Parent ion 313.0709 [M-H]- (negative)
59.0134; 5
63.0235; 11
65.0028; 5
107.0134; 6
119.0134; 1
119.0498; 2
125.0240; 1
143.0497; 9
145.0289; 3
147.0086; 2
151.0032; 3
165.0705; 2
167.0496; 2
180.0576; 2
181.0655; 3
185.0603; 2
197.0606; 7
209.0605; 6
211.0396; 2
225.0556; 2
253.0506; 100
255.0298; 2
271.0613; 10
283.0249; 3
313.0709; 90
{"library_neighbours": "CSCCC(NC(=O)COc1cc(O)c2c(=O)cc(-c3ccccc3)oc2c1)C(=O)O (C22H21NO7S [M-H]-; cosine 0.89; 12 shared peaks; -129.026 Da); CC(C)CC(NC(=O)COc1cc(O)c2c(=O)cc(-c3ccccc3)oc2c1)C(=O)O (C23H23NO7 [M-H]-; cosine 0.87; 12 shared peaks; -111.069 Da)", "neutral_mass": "314.0790", "candidate_formulas": "C12H14F4O5 (+1.4 ppm), C12H23ClO3S2 (+1.5 ppm), C17H14O6 (-2.7 ppm), C8H13F3N6O2S (+2.9 ppm), C10H19O9P (+4.8 ppm); 34 CHNOPSFCl formulas within 5 ppm", "formula": "C17H14O6", "fragments": "271.0613 C15H11O5-, 253.0506 C15H9O4-, 197.0606 C13H9O2-, 143.0497 C10H7O-, 63.0235 C5H3-", "np_class": "Shikimates and Phenylpropanoids > Flavonoids > Dihydroflavonols", "smiles": "CC(=O)OC1C(=O)c2c(O)cc(O)cc2OC1c1ccccc1", "instrument": "Orbitrap ID-X", "collision_energy": "merged NCE 20/30/45/60"}
